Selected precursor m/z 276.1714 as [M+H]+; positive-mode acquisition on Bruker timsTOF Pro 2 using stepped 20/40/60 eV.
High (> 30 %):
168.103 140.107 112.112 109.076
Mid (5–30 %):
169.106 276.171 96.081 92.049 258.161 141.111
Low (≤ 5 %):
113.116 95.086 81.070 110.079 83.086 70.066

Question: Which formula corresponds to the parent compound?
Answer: C15H21N3O2
Question: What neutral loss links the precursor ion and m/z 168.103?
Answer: C6H8N2
Question: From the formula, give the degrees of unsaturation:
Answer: 7
Question: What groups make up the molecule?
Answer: amide, lactam, pyridine
Question: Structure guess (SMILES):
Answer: Cc1cccc(NC(=O)CN2CCCCCCC2=O)n1
Question: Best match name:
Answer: N-(6-methylpyridin-2-yl)-2-(2-oxoazocan-1-yl)acetamide
